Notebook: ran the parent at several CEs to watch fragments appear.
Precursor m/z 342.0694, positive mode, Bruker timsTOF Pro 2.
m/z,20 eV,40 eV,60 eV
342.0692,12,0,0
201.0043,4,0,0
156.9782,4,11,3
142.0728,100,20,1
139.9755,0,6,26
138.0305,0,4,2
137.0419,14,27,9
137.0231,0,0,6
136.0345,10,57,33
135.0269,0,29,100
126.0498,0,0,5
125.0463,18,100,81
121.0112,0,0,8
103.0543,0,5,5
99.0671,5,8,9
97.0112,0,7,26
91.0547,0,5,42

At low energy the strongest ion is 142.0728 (C4H8N5O+), but at high energy 135.0269 (C8H7S+) outgrows it.
ADDUCT: [M+H]+
FORMULA: C12H15N5O3S2
SMILES: CC1CC(NC(=O)Nc2cn(C)nn2)c2ccsc2S1(=O)=O
